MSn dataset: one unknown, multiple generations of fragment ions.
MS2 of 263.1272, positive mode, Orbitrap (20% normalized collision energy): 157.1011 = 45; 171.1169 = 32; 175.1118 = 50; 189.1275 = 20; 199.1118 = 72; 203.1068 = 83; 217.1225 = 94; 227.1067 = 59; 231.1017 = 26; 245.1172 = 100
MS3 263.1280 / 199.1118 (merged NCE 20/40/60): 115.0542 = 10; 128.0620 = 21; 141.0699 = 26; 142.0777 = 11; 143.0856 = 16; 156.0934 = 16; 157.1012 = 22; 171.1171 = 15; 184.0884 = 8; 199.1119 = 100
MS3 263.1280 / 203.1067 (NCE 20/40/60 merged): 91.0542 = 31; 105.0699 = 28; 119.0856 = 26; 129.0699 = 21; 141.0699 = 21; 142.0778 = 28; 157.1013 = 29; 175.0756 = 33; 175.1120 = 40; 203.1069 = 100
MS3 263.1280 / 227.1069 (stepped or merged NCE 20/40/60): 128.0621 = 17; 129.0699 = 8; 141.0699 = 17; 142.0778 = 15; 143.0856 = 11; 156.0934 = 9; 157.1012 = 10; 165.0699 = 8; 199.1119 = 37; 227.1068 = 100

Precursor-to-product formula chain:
C15H19O4+, minus CH4O3 gives C14H15O+
C15H19O4+, minus C2H4O2 gives C13H15O2+
C15H19O4+, minus H4O2 gives C15H15O2+
- What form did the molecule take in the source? [M+H]+
- Proposed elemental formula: C15H18O4
- Structure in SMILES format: C=C1C(=O)OC2C1CCC(C)=C1CCC(=O)OC12C
- What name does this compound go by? Psilostachyin B
